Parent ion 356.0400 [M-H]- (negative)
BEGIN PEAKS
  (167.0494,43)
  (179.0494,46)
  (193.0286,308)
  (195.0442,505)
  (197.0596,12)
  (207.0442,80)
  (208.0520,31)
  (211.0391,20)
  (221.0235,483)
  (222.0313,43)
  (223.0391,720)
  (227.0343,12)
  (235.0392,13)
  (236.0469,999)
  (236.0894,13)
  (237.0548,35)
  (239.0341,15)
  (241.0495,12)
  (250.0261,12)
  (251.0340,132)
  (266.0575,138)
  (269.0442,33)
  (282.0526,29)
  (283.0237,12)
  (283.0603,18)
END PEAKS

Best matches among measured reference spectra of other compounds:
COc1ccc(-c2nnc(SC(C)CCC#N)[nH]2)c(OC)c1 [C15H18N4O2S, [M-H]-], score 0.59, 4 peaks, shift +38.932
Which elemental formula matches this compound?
C17H11NO8
Which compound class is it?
Phenanthrenes and derivatives
Translate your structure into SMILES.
COc1cc(O)cc2c1cc([N+](=O)[O-])c1c(C(=O)O)cc3c(c12)OCO3
Common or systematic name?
Aristolochic acid d
Instrument:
Orbitrap ID-X
Collision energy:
60% (normalized)
